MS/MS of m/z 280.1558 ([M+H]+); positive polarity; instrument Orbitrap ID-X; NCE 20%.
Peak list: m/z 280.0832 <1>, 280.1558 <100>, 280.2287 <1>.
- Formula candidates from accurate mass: C16H17N5 (+0.5 ppm), C12H22FNO5 (+1.2 ppm), C8H21N7O2S (+2.8 ppm); 6 CHNOPSFCl formulas within 5 ppm
- Identify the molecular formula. C16H17N5
- What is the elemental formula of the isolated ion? C16H18N5+
